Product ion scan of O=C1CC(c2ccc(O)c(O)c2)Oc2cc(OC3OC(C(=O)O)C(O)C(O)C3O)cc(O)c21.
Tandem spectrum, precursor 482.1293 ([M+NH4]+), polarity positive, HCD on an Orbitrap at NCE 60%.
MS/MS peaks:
289.071 <14>; 187.039 <3>; 179.034 <7>; 171.029 <6>; 163.039 <78>
153.018 <100>; 145.028 <9>; 135.044 <8>; 123.044 <3>; 117.033 <2>
111.008 <3>
